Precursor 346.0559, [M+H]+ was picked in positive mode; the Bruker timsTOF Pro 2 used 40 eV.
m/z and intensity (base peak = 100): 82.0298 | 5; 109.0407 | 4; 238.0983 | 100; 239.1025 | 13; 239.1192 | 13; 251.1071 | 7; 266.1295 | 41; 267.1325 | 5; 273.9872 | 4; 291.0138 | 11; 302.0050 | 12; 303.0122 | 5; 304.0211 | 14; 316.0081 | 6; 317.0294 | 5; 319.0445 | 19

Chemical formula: C16H16BrN3O
State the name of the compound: 6-bromo-8-ethyl-1-(pyrimidine-5-carbonyl)-1,2,3,4-tetrahydroquinoline
Resolved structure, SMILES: CCc1cc(Br)cc2c1N(C(=O)c1cncnc1)CCC2
